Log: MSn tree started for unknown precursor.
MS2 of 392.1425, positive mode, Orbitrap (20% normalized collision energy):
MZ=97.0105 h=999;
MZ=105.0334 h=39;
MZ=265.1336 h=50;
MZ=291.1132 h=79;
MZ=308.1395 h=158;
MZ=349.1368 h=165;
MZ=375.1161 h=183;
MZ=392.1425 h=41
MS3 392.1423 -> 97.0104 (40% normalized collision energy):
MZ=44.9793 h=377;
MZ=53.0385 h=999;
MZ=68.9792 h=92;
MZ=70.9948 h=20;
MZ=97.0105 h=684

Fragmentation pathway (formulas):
C22H22N3O2S+ -(C17H17N3O2)-> C5H5S+
Q: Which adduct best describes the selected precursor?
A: [M+H]+
Q: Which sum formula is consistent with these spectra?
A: C22H21N3O2S
Q: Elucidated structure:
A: O=C(NCc1cccs1)Nc1ccc2c(c1)N(C(=O)c1ccccc1)CCC2
